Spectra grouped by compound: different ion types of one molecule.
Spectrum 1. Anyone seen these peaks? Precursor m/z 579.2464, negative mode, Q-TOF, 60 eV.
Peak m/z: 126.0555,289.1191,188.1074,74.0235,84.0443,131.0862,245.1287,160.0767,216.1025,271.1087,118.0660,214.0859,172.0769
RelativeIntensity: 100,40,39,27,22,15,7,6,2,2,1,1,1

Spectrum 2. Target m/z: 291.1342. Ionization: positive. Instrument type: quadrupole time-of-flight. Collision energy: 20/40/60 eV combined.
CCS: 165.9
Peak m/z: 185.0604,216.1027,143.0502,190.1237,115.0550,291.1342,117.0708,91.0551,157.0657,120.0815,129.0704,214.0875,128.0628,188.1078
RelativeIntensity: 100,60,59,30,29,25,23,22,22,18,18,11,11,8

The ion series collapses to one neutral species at 290.1268 from 579.2464 as [2M-H]-; 290.1269 from 291.1342 as [M+H]+.
Formula	C15H18N2O4
Fragments	from the [M+H]+ precursor, 216.1027 C13H14NO2+, 190.1237 C12H16NO+, 185.0604 C12H9O2+, 143.0502 C10H7O+, 115.0550 C9H7+
Name	2-[(1-methyl-6-oxo-2-phenylpiperidin-3-yl)formamido]acetic acid
Smiles	c1(C2C(C(=O)NCC(=O)O)CCC(=O)N2C)ccccc1
